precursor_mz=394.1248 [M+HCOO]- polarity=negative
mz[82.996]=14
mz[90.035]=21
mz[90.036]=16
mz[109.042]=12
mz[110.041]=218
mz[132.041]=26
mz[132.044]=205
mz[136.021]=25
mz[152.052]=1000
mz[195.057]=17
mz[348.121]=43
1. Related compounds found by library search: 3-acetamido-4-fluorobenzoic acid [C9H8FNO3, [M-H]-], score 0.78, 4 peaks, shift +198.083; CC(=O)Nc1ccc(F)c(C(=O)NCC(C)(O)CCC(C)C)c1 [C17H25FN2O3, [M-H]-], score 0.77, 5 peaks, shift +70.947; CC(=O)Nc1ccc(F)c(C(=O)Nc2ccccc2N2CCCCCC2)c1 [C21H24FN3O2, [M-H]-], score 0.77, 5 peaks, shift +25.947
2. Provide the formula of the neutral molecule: C17H20FN3O2S
3. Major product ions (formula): 348.121 C17H19FN3O2S-, 152.052 C8H7FNO-, 132.044 C8H6NO-, 110.041 C6H5FN-
4. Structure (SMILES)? CC(=O)Nc1ccc(F)c(C(=O)NC(C)c2csc(C(C)C)n2)c1
5. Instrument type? Bruker timsTOF Pro 2
6. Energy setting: 40 eV
7. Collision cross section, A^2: 198.0
